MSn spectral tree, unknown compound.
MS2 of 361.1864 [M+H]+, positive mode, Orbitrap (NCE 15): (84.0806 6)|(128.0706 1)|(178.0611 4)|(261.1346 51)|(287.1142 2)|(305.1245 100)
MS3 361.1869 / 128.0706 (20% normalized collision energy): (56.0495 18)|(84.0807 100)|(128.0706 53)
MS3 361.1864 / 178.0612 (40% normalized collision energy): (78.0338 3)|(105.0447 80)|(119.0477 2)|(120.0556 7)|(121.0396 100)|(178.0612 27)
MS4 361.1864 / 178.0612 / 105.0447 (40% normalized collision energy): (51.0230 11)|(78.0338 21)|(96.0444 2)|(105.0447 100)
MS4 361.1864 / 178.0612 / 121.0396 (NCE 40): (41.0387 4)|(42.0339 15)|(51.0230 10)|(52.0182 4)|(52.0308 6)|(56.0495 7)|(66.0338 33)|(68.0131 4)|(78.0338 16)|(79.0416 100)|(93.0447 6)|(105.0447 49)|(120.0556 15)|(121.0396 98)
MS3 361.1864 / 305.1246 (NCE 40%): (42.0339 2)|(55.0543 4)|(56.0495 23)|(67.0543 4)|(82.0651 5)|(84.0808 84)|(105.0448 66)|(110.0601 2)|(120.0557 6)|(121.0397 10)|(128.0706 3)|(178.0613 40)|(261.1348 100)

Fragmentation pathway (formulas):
C18H25N4O4+, minus C12H15N3O2 gives C6H10NO2+
C18H25N4O4+, minus C10H17NO2 gives C8H8N3O2+, minus C2H3NO2 gives C6H5N2+
C18H25N4O4+, minus C10H17NO2 gives C8H8N3O2+, minus C2H3NO gives C6H5N2O+
C18H25N4O4+, minus C4H8 gives C14H17N4O4+
What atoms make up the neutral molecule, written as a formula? C18H24N4O4
Classification: Piperidinecarboxylic acids and derivatives
Tentative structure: CC(C)(C)OC(=O)N1CCC(OCc2nc(-c3ccncc3)no2)CC1
Name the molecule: 1-Piperidinecarboxylic acid, 4-[3-(4-pyridinyl)-1,2,4-oxadiazol-5-yl]methoxy]-, 1,1-dimethylethyl ester
